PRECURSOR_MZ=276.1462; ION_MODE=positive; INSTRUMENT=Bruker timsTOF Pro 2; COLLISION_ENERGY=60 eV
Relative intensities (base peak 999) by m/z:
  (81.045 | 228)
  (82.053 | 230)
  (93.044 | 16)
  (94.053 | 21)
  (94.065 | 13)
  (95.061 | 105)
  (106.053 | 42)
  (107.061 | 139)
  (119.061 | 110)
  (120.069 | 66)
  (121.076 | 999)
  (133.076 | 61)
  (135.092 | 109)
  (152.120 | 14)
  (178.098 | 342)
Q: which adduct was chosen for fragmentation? [M+H]+
What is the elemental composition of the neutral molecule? C13H17N5O2
Assigned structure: Cc1conc1NC(=O)NCC1CCc2nccn2C1
